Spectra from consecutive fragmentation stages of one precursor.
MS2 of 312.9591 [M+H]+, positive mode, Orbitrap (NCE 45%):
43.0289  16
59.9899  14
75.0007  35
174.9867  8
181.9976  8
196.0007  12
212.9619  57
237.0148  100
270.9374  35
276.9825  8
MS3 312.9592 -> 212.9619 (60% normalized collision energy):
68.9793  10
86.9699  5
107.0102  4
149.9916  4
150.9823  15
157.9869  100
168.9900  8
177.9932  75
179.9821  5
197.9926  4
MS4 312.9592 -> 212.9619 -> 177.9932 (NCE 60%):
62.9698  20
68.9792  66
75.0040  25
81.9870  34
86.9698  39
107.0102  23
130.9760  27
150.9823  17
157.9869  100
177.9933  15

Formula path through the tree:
C8H5ClF3N4S2+ -(C2H2N3S)-> C6H3ClF3NS+ -(Cl)-> C6H3F3NS+
{"formula": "C8H4ClF3N4S2", "smiles": "Nc1nnc(Sc2ncc(C(F)(F)F)cc2Cl)s1"}
